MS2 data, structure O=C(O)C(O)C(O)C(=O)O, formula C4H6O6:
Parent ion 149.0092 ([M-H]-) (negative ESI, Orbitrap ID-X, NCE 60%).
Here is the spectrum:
	43.0185 [100]
	72.9926 [97]
	41.0029 [70]
	44.9977 [50]
	59.0133 [40]
